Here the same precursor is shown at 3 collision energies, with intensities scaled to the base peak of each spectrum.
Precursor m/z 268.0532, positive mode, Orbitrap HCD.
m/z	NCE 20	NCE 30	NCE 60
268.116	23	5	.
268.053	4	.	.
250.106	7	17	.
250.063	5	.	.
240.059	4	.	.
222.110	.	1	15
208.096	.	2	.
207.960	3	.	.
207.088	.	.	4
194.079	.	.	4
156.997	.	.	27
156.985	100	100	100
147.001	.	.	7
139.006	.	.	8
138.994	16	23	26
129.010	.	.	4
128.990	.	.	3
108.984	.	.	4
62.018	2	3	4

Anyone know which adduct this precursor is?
[M+H-H2O]+
Fragmentation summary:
156.985 C7H3ClFO+; 138.994 C7H4ClO+
Which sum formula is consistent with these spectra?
C13H13ClFNO3
Structure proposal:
N1(C(=O)c2c(F)cccc2Cl)CCCC(C(=O)O)C1
Name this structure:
1-(2-chloro-6-fluorobenzoyl)piperidine-3-carboxylic acid
